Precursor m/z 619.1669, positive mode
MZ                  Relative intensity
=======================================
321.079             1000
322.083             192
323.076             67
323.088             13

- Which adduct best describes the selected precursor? [2M+Na]+
- Which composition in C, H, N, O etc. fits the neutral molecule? C12H15FN4O2S
- Ion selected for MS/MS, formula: C24H30F2N8NaO4S2+
- Instrument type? Bruker timsTOF Pro 2
- Collision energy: stepped 20/40/60 eV
- Collision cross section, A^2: 251.3
